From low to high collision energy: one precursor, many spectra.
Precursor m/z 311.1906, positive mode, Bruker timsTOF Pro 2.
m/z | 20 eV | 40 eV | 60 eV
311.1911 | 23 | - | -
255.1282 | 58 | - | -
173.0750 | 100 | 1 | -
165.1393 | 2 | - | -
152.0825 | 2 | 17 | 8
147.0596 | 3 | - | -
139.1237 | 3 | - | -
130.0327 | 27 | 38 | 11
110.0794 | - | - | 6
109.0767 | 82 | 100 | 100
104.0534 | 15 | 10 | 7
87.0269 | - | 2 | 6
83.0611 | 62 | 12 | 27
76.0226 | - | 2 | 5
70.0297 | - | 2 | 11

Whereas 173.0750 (C7H13N2OS+) is the most intense fragment under gentle conditions, 109.0767 (C6H9N2+) prevails under harsh ones.
adduct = [M+H]+
fragments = 255.1282 C11H19N4OS+; 173.0750 C7H13N2OS+; 152.0825 C7H10N3O+; 130.0327 C5H8NOS+; 109.0767 C6H9N2+; 104.0534 C4H10NS+; 83.0611 C4H7N2+; 70.0297 C3H4NO+
formula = C15H26N4OS
smiles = Cc1nn(C(C)(C)C)cc1C(C)NC(=O)N1CCSCC1
